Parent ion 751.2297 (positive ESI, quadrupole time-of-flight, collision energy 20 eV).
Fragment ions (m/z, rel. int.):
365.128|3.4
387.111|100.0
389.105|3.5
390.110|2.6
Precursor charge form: [2M+Na]+
Candidate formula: C16H20N4O4S
Formula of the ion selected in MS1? C32H40N8NaO8S2+
